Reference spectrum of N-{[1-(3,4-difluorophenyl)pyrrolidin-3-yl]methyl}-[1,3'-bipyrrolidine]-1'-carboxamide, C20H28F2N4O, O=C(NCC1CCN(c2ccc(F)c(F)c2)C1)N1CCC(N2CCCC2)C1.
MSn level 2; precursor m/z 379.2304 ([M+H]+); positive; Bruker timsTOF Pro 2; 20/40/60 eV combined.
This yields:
84.0812 | 2 [C5H10N+] / 96.0815 | 3 [C6H10N+] / 113.1079 | 20 [C6H13N2+] / 124.1128 | 5 [C8H14N+] / 139.0873 | 19 [C7H11N2O+] / 140.0313 | 4 [C7H4F2N+] / 141.1396 | 100 [C8H17N2+] / 142.0471 | 4 [C7H6F2N+] / 167.1188 | 7 [C9H15N2O+] / 168.0626 | 3 [C9H8F2N+] / 194.0783 | 34 [C11H10F2N+] / 196.0941 | 11 [C11H12F2N+] / 239.0996 | 61 [C12H13F2N2O+] / 379.2308 | 27 [C20H29F2N4O+]
CCS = 180.5
